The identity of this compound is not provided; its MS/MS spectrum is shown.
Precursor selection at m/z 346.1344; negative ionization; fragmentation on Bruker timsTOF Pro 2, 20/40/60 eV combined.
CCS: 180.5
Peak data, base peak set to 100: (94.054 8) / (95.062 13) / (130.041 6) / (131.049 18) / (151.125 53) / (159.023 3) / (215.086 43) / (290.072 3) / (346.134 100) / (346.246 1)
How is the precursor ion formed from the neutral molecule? [M-H]-
What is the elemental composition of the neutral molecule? C16H21N5O2S
Proposed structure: c1ccc(NS(=O)(=O)c2c(C)nn(C(C)(C)C)c2C)c2nc[nH]c12
Proper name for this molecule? N-(1H-1,3-benzodiazol-4-yl)-1-tert-butyl-3,5-dimethyl-1H-pyrazole-4-sulfonamide
